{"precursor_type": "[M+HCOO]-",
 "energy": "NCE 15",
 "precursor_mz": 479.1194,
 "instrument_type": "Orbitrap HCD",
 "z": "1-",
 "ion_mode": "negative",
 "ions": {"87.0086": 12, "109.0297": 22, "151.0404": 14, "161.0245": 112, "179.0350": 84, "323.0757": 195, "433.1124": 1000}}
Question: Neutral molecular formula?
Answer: C21H22O10
Question: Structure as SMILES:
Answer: O=C1C=CC(O)(C=CC(=O)OCC2OC(Oc3ccc(O)cc3)C(O)C(O)C2O)C=C1
Question: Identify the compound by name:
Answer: Robustaside D
Question: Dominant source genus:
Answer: Grevillea
